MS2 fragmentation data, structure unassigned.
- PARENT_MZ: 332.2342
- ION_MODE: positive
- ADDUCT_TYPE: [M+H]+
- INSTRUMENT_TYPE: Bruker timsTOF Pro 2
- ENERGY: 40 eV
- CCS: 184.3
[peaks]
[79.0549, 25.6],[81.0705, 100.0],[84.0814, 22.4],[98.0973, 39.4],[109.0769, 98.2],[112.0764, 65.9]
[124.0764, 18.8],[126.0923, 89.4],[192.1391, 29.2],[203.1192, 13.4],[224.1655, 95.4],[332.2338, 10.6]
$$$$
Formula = C19H29N3O2
Smiles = COCC1(CN2CCC(C(=O)Nc3cccc(C)n3)CC2)CCC1
